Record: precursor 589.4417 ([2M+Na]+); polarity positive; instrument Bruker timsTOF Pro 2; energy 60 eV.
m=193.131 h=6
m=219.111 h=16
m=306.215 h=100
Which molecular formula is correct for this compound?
C15H29N3O2
Sum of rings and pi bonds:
3
Identify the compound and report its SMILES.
CC(C)C(C)NC(=O)NCCC(=O)N1CCCCCC1
